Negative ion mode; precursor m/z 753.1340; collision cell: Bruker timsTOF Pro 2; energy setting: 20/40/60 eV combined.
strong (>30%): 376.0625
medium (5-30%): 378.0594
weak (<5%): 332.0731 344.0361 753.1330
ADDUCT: [2M-H]-
FORMULA: C15H20ClNO6S
RDBE: 6
SMILES: Clc1cc(S(=O)(=O)N2CCCC(CC(=O)O)C2)c(OC)cc1OC
NAME: 2-[1-(5-chloro-2,4-dimethoxybenzenesulfonyl)piperidin-3-yl]acetic acid
